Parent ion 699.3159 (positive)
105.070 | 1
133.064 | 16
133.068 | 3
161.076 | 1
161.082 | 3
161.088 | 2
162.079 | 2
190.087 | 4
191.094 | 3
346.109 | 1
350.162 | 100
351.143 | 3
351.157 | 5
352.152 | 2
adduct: [2M+H]+
neutral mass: 349.1539
formula: C19H19N5O2
fragments: 350.162 C19H20N5O2+; 190.087 C11H12NO2+; 133.064 C9H9O+
rdbe: 13
smiles: Cc1cc(C)cc(C(=O)NCC(=O)Nc2cccc(-n3cnnc3)c2)c1
name: 2-[(3,5-dimethylphenyl)formamido]-N-[3-(4H-1,2,4-triazol-4-yl)phenyl]acetamide
instrument: Bruker timsTOF Pro 2
collision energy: 40 eV
ccs: 286.6
